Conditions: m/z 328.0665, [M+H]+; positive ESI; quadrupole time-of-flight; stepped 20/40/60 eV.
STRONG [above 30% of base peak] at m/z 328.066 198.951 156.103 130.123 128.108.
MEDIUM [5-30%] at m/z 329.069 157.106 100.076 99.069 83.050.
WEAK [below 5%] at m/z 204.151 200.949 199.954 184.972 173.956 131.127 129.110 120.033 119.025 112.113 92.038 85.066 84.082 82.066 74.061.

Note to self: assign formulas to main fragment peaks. 156.103 C8H14NO2+; 130.123 C7H16NO+; 128.108 C7H14NO+. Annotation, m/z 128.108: C7H14NO+. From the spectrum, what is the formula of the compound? C13H18BrN3O2. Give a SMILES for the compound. CCN(CC1CCCO1)C(=O)Nc1ccncc1Br.
